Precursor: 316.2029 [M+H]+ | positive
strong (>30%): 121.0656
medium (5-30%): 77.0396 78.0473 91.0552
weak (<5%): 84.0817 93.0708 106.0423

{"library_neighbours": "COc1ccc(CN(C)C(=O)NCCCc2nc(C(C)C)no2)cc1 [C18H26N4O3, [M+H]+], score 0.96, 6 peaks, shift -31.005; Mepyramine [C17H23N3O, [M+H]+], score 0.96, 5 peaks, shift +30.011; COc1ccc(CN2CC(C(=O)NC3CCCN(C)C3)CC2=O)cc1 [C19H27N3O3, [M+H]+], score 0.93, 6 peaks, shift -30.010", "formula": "C18H25N3O2", "fragments": "121.0656 C8H9O+; 91.0552 C7H7+; 78.0473 C6H6+; 77.0396 C6H5+", "diagnostic_ions": "121.0656 = methoxybenzyl; 91.0552 = benzyl/tropylium; 77.0396 = phenyl", "name": "3-{3-[(4-methoxyphenyl)methyl]-1,2,4-oxadiazol-5-yl}-1-propylpiperidine", "smiles": "CCCN1CCCC(c2nc(Cc3ccc(OC)cc3)no2)C1", "instrument": "Bruker timsTOF Pro 2", "collision_energy": "60 eV", "ccs": "182.4"}
